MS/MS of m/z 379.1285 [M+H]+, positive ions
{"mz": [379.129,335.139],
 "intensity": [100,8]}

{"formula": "C21H18N2O5", "neutral_losses": "CO2 (carbon dioxide) to 335.139", "class": "Alkaloids and derivatives / Camptothecins", "np_class": "Alkaloids; Tryptophan alkaloids; Pyrroloquinoline alkaloids", "smiles": "n1c2c(cc3cc(OC)ccc13)Cn1c-2cc2c(c1=O)COC(=O)C2(O)CC", "name": "10-Methoxycamptothecin", "reported_from": "Nicotiana tabacum, Camptotheca acuminata", "instrument": "Orbitrap ID-X", "collision_energy": "20% (normalized)"}
